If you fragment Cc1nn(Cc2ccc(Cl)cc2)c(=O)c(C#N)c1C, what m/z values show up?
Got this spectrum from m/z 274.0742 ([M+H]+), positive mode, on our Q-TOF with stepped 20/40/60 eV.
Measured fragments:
```text
(125.016, 100)
(99.000, 7)
(89.039, 15)
```
